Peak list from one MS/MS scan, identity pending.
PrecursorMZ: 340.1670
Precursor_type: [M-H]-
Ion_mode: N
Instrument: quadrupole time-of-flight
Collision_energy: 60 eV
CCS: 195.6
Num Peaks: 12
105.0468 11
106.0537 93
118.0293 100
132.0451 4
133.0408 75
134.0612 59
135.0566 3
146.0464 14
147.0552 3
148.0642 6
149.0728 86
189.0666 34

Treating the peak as [M-H]- leaves a neutral of 340.1670 + 1.0073 = 341.1743 Da.
Accurate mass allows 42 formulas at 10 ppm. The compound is C19H23N3O3 (+1.0 ppm, 10 rings plus double bonds).
Can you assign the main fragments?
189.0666 C10H9N2O2-, loss of C9H13NO
149.0728 C8H9N2O-, loss of C11H13NO2
134.0612 C8H8NO-, loss of C11H14N2O2
133.0408 C7H5N2O-, loss of C12H17NO2
118.0293 C7H4NO-, loss of C12H18N2O2
106.0537 C6H6N2-, loss of C13H16NO3
105.0468 C6H5N2-, loss of C13H17NO3
Rough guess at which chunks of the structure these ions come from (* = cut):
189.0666 *CC(=O)Nc1ccc(NC(C)=O)cc1
149.0728 *Nc1ccc(NC(C)=O)cc1
134.0612 *c1ccc(NC(C)=O)cc1
106.0537 *Nc1ccc(N*)cc1
Confirmed: COc1ccc(CN(C)CC(=O)Nc2ccc(NC(C)=O)cc2)cc1 (C19H23N3O3).
